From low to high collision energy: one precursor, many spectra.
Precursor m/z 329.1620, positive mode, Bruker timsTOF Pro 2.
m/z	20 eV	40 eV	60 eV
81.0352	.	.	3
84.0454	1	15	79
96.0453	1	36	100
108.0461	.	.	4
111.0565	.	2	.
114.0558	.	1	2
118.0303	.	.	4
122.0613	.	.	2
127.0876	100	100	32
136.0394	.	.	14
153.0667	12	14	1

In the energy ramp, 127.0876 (C6H11N2O+) starts as the base peak and 96.0453 (C5H6NO+) ends as it.
1. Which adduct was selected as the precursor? [M+H]+
2. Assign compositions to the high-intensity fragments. 153.0667 C7H9N2O2+; 136.0394 C7H6NO2+; 127.0876 C6H11N2O+; 96.0453 C5H6NO+; 84.0454 C4H6NO+
3. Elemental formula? C17H20N4O3
4. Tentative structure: Cc1cc(CN(C)C(=O)Nc2cccc(OCCCC#N)c2)no1
5. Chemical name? 1-[3-(3-cyanopropoxy)phenyl]-3-methyl-3-[(5-methyl-1,2-oxazol-3-yl)methyl]urea
